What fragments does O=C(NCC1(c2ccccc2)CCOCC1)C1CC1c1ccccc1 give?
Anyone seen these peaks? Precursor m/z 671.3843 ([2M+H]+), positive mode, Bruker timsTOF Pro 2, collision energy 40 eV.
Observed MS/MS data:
strong (>30%): 145.066 336.197
medium (5-30%): 162.092 192.139
weak (<5%): 117.071 175.111
